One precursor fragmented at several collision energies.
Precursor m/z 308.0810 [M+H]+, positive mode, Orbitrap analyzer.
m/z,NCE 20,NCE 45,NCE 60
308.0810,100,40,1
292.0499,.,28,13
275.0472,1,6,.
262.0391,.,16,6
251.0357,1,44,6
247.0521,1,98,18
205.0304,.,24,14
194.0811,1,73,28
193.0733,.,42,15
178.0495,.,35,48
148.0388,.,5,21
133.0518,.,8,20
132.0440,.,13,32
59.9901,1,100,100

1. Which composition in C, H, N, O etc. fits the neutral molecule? C12H13N5O3S
2. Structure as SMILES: c12nnc(-c3cc(OC)c(OC)c(OC)c3)n1nc(N)s2
